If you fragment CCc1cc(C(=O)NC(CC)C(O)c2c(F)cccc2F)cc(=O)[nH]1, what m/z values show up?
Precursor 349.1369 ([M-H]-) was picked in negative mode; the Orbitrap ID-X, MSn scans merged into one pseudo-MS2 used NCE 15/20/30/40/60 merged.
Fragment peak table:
41.998	9	CNO-
73.008	10	C6H-
84.045	5	C4H6NO-
93.014	16	C6H2F-
94.030	7	C5H4NO-
94.066	19	C6H8N-
107.038	6	C6H5NO-
112.041	23	C5H6NO2-
113.020	11	C6H3F2-
122.061	41	C7H8NO-
166.051	7
206.070	14	C10H10N2O3-
207.114	5	C11H15N2O2-
217.098	10	C12H13N2O2-
235.109	100	C12H15N2O3-
329.130	7	C18H18FN2O3-
